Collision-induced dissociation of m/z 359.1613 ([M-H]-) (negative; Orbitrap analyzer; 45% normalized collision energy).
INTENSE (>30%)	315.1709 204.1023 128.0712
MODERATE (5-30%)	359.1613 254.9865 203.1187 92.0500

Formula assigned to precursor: C19H23N2O5-. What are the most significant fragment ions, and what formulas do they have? 315.1709 C18H23N2O3-, 204.1023 C12H14NO2-, 128.0712 C6H10NO2-. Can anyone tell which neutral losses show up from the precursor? CO2 (carbon dioxide) to 315.1709. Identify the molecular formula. C19H24N2O5. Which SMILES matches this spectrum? C1CN(C(=O)c2ccc(NC(=O)C3CCCOC3)cc2)CCC1C(=O)O.
